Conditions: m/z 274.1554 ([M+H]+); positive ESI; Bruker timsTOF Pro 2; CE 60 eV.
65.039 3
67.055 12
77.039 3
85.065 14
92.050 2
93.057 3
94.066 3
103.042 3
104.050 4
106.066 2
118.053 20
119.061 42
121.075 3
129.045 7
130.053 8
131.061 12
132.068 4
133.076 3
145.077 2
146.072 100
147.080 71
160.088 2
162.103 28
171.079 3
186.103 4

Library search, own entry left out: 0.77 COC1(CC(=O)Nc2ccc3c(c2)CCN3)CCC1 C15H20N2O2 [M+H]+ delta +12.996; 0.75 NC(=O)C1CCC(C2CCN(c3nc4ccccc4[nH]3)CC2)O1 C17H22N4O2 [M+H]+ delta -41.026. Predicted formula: C15H19N3O2. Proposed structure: CC1CCC(C(=O)N(C)c2nc3ccccc3n2C)O1.
